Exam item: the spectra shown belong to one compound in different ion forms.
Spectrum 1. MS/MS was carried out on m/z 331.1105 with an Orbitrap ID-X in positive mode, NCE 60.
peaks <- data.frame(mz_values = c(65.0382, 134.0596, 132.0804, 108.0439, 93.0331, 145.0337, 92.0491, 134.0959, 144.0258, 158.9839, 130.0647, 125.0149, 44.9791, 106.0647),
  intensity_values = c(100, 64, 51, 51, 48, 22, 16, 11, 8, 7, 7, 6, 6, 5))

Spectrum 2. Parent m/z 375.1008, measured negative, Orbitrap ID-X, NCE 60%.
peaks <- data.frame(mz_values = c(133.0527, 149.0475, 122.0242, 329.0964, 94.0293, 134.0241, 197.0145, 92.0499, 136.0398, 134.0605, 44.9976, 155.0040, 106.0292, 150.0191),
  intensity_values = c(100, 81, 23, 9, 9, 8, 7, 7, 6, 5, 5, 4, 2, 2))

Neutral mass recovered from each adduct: 330.1032 from 331.1105 as [M+H]+; 330.1026 from 375.1008 as [M+HCOO]-.
What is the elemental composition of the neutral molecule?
C17H18N2O3S
Major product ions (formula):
from the [M+H]+ precursor, 134.0959 C9H12N+, 134.0596 C8H8NO+, 132.0804 C9H10N+, 130.0647 C9H8N+, 92.0491 C6H6N+
Any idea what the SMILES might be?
CC(=O)Nc1ccc(S(=O)(=O)N2CCc3ccccc3C2)cc1
